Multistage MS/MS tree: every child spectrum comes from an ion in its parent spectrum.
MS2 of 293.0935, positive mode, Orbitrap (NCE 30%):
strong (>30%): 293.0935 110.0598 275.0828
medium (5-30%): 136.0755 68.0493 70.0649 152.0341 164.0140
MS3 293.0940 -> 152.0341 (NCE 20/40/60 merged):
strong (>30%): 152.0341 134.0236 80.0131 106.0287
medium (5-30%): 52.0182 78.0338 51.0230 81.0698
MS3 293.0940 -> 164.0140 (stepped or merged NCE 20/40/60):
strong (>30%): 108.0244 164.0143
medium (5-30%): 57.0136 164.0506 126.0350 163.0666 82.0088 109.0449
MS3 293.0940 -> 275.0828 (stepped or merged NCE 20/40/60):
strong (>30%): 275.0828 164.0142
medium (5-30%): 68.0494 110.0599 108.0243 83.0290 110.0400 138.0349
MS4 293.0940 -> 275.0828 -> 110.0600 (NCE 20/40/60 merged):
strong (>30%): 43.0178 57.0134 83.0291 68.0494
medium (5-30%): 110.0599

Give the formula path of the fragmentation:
C14H14FN2O4+ -(C6H11NO2)-> C8H3FNO2+
C14H14FN2O4+ -(H2O)-> C14H12FN2O3+ -(C8H4FNO2)-> C6H8NO+
adduct	[M+H]+
formula	C14H13FN2O4
smiles	c1c(NC(=O)Cc2c(C)noc2C)ccc(F)c1C(=O)O
